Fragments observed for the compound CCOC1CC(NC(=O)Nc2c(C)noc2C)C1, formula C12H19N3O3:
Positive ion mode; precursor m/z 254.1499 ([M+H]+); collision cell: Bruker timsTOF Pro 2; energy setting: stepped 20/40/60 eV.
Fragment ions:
tall (> 30 %):
70.0655; 72.0447; 96.0442; 99.0807; 113.0713; 116.1073; 125.0714
medium (5–30 %):
71.0495; 86.0602; 208.1096; 254.1515
short (≤ 5 %):
139.0512
